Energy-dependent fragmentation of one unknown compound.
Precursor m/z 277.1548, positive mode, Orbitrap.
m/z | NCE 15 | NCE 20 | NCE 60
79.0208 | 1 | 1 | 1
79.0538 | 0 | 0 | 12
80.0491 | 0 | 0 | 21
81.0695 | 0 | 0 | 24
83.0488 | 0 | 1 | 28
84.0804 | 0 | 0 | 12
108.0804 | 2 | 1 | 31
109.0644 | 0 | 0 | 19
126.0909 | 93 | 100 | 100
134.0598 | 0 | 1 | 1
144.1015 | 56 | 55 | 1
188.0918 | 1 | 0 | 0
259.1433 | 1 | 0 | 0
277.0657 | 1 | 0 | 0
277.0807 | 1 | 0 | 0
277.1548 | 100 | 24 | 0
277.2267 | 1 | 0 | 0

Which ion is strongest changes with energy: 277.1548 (C15H21N2O3+) at the low end, 126.0909 (C7H12NO+) at the high end.
1. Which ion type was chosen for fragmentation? [M+H]+
2. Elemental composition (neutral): C15H20N2O3
3. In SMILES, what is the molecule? Cc1cccc(NC(=O)N2CCCC(CC(=O)O)C2)c1
